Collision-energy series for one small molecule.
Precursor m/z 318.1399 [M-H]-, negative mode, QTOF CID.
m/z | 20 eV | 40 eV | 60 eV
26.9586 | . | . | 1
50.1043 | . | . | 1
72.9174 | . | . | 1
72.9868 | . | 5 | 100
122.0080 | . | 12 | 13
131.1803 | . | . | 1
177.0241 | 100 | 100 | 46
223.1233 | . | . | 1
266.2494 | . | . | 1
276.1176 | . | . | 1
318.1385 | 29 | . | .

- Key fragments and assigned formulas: 177.0241 C7H5N4S-
- Which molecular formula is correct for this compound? C15H21N5OS
- Name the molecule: 3-(3-ethylpentan-3-yl)-1-[5-(pyridin-2-yl)-1,3,4-thiadiazol-2-yl]urea
- Predicted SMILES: n1nc(-c2ccccn2)sc1NC(=O)NC(CC)(CC)CC
